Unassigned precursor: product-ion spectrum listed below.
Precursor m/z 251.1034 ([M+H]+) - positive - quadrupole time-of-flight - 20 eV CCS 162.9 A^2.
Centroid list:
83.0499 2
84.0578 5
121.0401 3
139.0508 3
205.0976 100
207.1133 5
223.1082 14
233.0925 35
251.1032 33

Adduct [M+H]+ -> M = 251.1034 - 1.0073 = 250.0961 Da
15 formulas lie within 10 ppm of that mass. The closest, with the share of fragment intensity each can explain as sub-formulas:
C12H14N2O4 +3.1 ppm, 95%
C10H16F2N2OS +3.9 ppm, 29%
C12H15ClN4 -9.6 ppm, 2%
A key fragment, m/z 205.0976, matches C11H13N2O2+ derived from C12H14N2O4 and has no counterpart in C10H16F2N2OS.
We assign C12H14N2O4, which fits the MS/MS peaks best (+3.1 ppm; RDBE = 7).
Fragment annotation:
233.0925 C12H13N2O3+, loss of water (H2O)
223.1082 C11H15N2O3+, loss of carbon monoxide (CO)
207.1133 C11H15N2O2+, loss of carbon dioxide (CO2)
205.0976 C11H13N2O2+, loss of formic acid (or H2O + CO) (CH2O2)
84.0578 C5H8O+, loss of C7H7N2O3
Likely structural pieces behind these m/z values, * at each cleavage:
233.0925 *C(=O)c1cc(C(=O)NC2(C)CCOC2)ccn1
207.1133 *c1cc(C(=O)NC2(C)CCOC2)ccn1
205.0976 *c1cc(C(=O)NC2(C)CCOC2)ccn1
84.0578 *C1(C)CCOC1
Formula C12H14N2O4 - structure CC1(NC(=O)c2ccnc(C(=O)O)c2)CCOC1.
